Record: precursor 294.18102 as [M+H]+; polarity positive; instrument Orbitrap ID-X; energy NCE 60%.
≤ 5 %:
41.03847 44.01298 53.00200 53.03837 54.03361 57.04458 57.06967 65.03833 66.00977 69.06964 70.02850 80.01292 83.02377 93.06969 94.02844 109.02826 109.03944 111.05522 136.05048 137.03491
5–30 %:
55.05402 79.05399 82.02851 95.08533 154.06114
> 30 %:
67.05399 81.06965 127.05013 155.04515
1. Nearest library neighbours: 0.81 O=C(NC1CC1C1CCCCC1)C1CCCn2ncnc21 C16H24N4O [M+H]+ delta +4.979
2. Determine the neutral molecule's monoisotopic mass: 293.1739
3. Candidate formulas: C13H25F2N3S (+0.1 ppm), C15H23N3O3 (-0.7 ppm), C8H23N9OS (-3.0 ppm); 7 CHNOPSFCl formulas within 5 ppm
4. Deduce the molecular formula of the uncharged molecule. C15H23N3O3
5. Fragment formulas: 81.06965 C6H9+, 79.05399 C6H7+, 67.05399 C5H7+
6. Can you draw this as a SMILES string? C1CCCC(C(CCO)NC(=O)c2ccc(OC)nn2)C1
